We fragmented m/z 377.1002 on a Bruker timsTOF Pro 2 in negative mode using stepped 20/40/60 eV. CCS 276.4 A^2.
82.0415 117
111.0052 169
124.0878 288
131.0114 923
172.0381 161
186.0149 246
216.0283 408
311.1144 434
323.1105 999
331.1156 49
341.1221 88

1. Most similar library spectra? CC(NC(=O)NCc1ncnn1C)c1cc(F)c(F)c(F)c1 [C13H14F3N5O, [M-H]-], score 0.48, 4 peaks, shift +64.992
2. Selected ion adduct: [M+Cl]-
3. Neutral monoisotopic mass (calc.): 342.1304
4. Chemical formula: C15H17F3N4O2
5. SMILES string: N(C(=O)NC(CO)c1cc(F)c(F)c(F)c1)c1ccnn1C(C)C
